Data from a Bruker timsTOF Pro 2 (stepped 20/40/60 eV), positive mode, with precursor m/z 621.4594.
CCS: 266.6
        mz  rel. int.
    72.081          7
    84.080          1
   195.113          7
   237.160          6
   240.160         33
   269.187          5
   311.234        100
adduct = [2M+H]+
formula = C17H30N2O3
groups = amide; lactam; piperidine
name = 4-[4-(2-methylpropoxy)piperidine-1-carbonyl]-1-(propan-2-yl)pyrrolidin-2-one
smiles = CC(C)COC1CCN(C(=O)C2CC(=O)N(C(C)C)C2)CC1
